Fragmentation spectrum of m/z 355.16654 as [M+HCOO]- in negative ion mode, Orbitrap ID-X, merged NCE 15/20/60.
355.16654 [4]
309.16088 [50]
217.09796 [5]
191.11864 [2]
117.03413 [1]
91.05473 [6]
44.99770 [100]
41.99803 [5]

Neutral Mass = 310.1681
Formula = C19H22N2O2
Fragments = 309.16088 C19H21N2O2-; 91.05473 C7H7-; 41.99803 CNO-
Diagnostic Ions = 41.99803 = cyanate
Class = Benzenoids / Benzene and substituted derivatives
Groups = amide, benzene ring
Smiles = O=C(Cc1ccccc1)NCCCNC(=O)Cc1ccccc1
Name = N,N'-propane-1,3-diylbis(2-phenylacetamide)
